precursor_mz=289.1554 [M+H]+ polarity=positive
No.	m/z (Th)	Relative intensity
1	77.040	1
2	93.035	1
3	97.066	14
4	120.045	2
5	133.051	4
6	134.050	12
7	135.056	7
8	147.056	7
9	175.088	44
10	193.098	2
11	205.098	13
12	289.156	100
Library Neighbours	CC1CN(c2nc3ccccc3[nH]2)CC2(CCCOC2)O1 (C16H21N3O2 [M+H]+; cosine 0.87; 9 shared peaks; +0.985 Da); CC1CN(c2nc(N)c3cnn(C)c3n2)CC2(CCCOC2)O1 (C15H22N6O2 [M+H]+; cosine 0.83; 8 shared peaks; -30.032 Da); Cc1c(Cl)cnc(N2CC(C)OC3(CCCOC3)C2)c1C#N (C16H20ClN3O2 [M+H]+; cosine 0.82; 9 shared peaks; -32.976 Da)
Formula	C16H20N2O3
Groups	benzene ring; morpholine
Smiles	c1ccc2nc(N3CC(C)OC4(CCCOC4)C3)oc2c1
Instrument	Bruker timsTOF Pro 2
Collision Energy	20/40/60 eV combined
Ccs	164.5
